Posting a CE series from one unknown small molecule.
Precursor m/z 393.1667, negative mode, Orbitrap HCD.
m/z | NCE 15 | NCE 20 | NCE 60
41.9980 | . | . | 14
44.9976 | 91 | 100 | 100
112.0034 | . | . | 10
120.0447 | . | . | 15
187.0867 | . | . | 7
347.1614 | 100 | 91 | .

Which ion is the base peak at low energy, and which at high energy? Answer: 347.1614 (C18H23N2O5-) and 44.9976 (CHO2-), respectively.
- How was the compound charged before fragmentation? [M+HCOO]-
- Major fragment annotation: 347.1614 C18H23N2O5-, 44.9976 CHO2-, 41.9980 CNO-
- Which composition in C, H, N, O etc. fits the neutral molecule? C18H24N2O5
- Propose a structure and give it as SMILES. N(C(=O)c1ccccc1)C1CC(C(=O)OC)N(C(=O)OC(C)(C)C)C1
